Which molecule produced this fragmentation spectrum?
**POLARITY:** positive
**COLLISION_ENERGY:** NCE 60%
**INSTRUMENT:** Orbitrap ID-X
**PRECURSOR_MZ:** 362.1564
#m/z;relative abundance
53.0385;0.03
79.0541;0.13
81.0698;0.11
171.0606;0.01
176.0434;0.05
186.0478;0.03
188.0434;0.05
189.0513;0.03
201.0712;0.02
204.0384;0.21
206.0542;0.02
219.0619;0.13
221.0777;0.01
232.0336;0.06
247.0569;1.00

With [M+H]+ as the ion type, we get M = 362.1564 - 1.0073 = 361.1491.
formula_candidates=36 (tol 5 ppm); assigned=C20H21F2NO3; error=+0.5 ppm; rdbe=10
Reading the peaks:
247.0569 C14H9F2O2+, loss of C6H13NO
219.0619 C13H9F2O+, loss of C7H13NO2
204.0384 C12H6F2O+, loss of C8H16NO2
81.0698 C6H9+, loss of C14H13F2NO3
79.0541 C6H7+, loss of C14H15F2NO3
Likely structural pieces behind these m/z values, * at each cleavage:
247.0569 *C(=O)c1ccc(-c2ccc(OC)cc2F)cc1F
219.0619 *c1ccc(-c2ccc(OC)cc2F)cc1F
204.0384 *Oc1ccc(-c2ccc(*)c(F)c2)c(F)c1
81.0698 *CCC1(*)CCC1
Correct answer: COc1ccc(-c2ccc(C(=O)NCCC3(O)CCC3)c(F)c2)c(F)c1 with formula C20H21F2NO3
